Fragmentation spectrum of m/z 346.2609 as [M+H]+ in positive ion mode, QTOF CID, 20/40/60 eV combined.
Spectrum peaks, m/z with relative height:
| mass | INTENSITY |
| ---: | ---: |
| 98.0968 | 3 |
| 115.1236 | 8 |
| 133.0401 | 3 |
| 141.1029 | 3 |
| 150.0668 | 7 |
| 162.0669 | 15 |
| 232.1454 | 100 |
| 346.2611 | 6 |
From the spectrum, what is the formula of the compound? C19H31N5O. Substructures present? secondary amine, aniline nitrogen, urea, pyridine, piperidine. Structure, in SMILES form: Cc1cc(NC(=O)NCC2CCCNC2)cnc1N1CCCCC1C.
